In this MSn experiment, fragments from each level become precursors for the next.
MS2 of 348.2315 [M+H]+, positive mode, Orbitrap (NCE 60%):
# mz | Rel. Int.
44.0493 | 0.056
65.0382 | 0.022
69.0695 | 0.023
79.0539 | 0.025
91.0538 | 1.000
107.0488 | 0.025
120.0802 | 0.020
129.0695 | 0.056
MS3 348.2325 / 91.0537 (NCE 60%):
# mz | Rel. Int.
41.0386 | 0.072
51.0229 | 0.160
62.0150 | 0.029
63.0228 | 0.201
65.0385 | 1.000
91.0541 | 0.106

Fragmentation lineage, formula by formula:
C24H30NO+, minus C17H23NO gives C7H7+
1. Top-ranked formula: C24H29NO
2. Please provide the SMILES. CN(CC#CCC(O)(c1ccccc1)C1CCCC1)Cc1ccccc1
